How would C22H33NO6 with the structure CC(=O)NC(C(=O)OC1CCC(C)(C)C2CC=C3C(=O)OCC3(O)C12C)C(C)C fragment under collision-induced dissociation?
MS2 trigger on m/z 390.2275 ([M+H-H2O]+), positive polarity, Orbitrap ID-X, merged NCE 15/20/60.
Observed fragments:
72.081 25
91.054 15
114.091 13
117.070 13
131.049 8
131.085 36
133.028 36
142.086 9
145.101 9
149.060 9
160.097 29
161.060 11
175.076 8
187.148 10
213.128 13
231.138 100
